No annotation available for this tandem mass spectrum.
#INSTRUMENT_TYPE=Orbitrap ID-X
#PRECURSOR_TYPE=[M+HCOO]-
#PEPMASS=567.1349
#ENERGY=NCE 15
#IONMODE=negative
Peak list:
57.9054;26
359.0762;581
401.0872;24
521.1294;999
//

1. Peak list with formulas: 521.1294 C24H25O13-; 359.0762 C18H15O8-
2. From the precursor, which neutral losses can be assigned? CH2O2 (formic acid from the adduct) to 521.1294
3. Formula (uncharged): C24H26O13
4. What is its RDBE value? 12
5. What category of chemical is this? Phenylpropanoids and polyketides / Isoflavonoids
6. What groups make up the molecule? phenol; alcohol; methoxy; glycoside; benzene ring
7. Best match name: Iridin
8. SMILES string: COc1cc(-c2coc3cc(OC4OC(CO)C(O)C(O)C4O)c(OC)c(O)c3c2=O)cc(O)c1OC
9. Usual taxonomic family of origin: Iridaceae
